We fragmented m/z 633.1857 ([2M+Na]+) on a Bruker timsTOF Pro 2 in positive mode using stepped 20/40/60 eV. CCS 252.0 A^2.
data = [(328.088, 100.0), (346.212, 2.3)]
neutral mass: 305.0976
formula: C15H13F2N3O2
precursor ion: C30H26F4N6NaO4+
rdbe: 10
smiles: C1CN(C(=O)c2cnn(-c3ccc(F)cc3F)c2)C12COC2
name: 1-[1-(2,4-difluorophenyl)-1H-pyrazole-4-carbonyl]-6-oxa-1-azaspiro[3.3]heptane
